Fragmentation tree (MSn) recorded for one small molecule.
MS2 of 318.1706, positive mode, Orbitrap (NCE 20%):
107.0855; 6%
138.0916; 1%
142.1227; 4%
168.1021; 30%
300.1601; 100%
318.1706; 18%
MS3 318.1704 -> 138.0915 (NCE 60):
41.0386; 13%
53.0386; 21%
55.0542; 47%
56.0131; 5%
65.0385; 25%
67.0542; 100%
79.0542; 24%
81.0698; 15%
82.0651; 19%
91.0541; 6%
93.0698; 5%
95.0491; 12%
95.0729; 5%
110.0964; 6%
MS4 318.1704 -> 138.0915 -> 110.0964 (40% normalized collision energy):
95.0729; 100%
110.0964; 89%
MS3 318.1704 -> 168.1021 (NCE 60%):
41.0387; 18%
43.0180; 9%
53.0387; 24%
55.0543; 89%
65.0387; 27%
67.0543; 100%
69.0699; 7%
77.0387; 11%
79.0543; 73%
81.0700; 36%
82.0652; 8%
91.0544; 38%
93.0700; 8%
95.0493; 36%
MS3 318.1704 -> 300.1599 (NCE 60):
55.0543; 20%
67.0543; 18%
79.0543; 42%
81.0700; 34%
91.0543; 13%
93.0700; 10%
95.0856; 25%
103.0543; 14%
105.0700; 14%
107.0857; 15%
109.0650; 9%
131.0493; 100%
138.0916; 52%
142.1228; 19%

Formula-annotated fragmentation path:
C18H24NO4+ -(C10H12O3)-> C8H12NO+ -(CO)-> C7H12N+
C18H24NO4+ -(C9H10O2)-> C9H14NO2+
C18H24NO4+ -(H2O)-> C18H22NO3+
Which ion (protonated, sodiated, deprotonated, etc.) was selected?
[M+H]+
Provide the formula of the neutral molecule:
C18H23NO4
Candidate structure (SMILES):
O=C(O)C(CC(=O)N1CCC2(CCOCC2)C1)c1ccccc1
